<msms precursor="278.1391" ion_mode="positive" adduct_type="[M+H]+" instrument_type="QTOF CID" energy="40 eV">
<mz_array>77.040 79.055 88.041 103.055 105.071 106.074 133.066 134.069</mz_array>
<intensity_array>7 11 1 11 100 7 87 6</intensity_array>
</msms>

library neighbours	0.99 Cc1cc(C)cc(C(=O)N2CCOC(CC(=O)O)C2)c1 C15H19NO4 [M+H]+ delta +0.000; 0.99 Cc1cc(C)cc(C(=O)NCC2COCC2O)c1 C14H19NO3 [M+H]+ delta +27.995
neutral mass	277.1314
candidate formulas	C15H19NO4 (+1.5 ppm), C10H19F4NO3 (+6.2 ppm), C8H16FN7O3 (+7.1 ppm); 15 CHNOPSFCl formulas within 10 ppm
formula	C15H19NO4
fragments	133.066 C9H9O+; 105.071 C8H9+; 103.055 C8H7+; 77.040 C6H5+
diagnostic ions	77.040 = phenyl
rdbe	7
groups	carboxylic acid; amide; benzene ring; morpholine
smiles	c1c(C)ccc(C)c1C(=O)N1CCOC(CC(=O)O)C1
